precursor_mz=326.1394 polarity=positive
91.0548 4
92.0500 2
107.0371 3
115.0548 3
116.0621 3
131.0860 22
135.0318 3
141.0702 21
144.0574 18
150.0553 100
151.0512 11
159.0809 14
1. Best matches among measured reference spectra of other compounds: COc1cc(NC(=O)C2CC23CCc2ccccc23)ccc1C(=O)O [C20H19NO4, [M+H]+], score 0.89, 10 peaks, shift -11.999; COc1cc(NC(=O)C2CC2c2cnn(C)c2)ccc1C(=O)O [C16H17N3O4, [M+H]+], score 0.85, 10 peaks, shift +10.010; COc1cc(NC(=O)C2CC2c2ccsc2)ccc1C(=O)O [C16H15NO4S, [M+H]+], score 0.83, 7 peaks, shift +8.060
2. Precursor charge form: [M+H]+
3. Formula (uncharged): C19H19NO4
4. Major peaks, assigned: 150.0553 C8H8NO2+, 141.0702 C11H9+, 131.0860 C10H11+
5. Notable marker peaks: 91.0548 = benzyl/tropylium
6. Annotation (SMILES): COc1cc(NC(=O)C2CC2c2cccc(C)c2)ccc1C(=O)O
7. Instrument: Bruker timsTOF Pro 2
8. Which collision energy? 40 eV
9. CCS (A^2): 190.3
